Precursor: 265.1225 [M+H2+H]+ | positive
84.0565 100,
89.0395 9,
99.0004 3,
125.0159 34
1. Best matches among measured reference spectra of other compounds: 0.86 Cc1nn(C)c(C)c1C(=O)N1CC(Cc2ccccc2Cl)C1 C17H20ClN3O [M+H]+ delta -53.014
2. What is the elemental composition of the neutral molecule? C13H15ClN4
3. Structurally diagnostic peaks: 125.0159 = chlorobenzyl
4. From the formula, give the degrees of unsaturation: 8
5. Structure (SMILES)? Cn1nncc1CNC1CC1c1ccc(Cl)cc1
6. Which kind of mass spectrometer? Bruker timsTOF Pro 2
7. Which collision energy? 60 eV
8. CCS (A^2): 156.1
